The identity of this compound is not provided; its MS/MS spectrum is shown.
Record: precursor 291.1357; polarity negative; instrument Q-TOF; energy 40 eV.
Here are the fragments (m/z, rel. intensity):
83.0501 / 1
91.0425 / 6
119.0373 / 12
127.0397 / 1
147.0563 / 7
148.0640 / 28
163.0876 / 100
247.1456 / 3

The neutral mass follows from [M-H]- as 291.1357 + 1.0073 = 292.1430 Da.
Accurate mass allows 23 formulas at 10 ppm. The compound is C15H20N2O4 (+2.3 ppm, 7 rings plus double bonds).
My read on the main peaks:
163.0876 C9H11N2O-, loss of C6H8O3
148.0640 C8H8N2O-, loss of C7H11O3
147.0563 C8H7N2O-, loss of C7H12O3
119.0373 C7H5NO-, loss of C8H14NO3
91.0425 C6H5N-, loss of C9H14NO4
Fragment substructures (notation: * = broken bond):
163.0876 *Nc1ccc(C(=O)N(C)C)cc1
91.0425 *Nc1ccc(*)cc1
Spectrum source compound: CN(C)C(=O)c1ccc(NC(=O)CC(C)(C)C(=O)O)cc1, C15H20N2O4.
